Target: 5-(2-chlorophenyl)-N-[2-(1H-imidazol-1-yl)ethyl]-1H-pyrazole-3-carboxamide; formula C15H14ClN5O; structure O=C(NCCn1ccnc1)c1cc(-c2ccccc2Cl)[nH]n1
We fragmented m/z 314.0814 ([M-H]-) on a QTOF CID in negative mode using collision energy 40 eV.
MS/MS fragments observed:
>30%: [67.0307 [C3H3N2-],177.0224 [C9H6ClN2-]]
5-30%: [65.0147 [C3HN2-],141.0445 [C9H5N2-],202.0191 [C10H5ClN3-],216.0336 [C11H7ClN3-],246.0457 [C12H9ClN3O-]]
<5%: [246.0387]
Collision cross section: 178.8
